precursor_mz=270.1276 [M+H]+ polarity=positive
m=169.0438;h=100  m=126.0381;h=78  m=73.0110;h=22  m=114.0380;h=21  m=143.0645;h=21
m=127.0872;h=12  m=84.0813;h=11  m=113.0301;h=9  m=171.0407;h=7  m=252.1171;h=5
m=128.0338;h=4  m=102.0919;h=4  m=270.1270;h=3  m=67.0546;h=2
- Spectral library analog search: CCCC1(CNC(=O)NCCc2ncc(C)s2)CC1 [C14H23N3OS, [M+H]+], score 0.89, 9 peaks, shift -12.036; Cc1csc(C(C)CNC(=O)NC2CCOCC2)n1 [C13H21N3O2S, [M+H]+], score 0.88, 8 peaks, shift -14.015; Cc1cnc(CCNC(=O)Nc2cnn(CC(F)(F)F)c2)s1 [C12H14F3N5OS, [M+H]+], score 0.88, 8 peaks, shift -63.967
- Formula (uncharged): C12H19N3O2S
- SMILES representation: Cc1cnc(CCNC(=O)NCC(O)C2CC2)s1
- Exam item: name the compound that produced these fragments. 3-(2-cyclopropyl-2-hydroxyethyl)-1-[2-(5-methyl-1,3-thiazol-2-yl)ethyl]urea
- Instrument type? Bruker timsTOF Pro 2
- Which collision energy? 20/40/60 eV combined
- CCS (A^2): 163.2
